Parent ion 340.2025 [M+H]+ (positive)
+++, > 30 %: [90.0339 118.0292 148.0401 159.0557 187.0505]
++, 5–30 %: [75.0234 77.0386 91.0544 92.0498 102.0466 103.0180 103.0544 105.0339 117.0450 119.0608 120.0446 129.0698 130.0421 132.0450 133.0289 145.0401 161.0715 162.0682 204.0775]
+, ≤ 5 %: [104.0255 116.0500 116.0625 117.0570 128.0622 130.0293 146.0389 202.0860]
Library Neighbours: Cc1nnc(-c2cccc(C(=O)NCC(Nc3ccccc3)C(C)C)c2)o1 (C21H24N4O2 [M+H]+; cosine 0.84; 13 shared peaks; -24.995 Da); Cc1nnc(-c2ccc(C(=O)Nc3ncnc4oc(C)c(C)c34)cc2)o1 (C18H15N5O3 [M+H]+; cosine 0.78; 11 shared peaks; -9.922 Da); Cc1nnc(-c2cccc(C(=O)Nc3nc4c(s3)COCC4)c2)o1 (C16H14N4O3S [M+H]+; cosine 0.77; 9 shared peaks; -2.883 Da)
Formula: C20H25N3O2
Smiles: Cc1nnc(-c2cccc(C(=O)N(CC3CC3)C3CCCCC3)c2)o1
Instrument: Bruker timsTOF Pro 2
Collision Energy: 60 eV
Ccs: 187.7
